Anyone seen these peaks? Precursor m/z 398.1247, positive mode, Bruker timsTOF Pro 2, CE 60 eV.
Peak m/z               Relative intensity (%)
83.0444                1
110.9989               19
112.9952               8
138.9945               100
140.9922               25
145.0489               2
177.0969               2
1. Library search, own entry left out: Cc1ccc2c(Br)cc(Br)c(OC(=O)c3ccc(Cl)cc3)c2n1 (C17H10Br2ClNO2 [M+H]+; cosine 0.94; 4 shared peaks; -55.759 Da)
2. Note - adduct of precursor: [M+Na]+
3. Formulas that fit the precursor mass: C19H22ClN3O3 (+1.4 ppm), C12H16F3N9O2 (-6.5 ppm), C9H17F4N9O3 (-9.5 ppm); 98 CHNOPSFCl formulas within 10 ppm
4. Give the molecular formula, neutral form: C19H22ClN3O3
5. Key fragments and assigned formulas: 138.9945 C7H4ClO+, 110.9989 C6H4Cl+
6. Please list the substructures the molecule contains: amide; benzene ring; piperidine; aryl chloride
7. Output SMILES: Cc1cc(CN(C)C(=O)C2CCCN(C(=O)c3ccc(Cl)cc3)C2)no1
